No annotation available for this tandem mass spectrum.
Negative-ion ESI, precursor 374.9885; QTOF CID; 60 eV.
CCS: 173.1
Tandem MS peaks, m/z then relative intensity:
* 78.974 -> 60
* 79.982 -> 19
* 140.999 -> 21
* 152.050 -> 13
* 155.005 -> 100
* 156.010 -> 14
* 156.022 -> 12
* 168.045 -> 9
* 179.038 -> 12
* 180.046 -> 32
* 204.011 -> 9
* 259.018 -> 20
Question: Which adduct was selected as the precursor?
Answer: [M-H]-
Question: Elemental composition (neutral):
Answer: C13H13ClN2O5S2
Question: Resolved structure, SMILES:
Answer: COc1ccc(Cl)c(NS(=O)(=O)c2cccc(S(N)(=O)=O)c2)c1
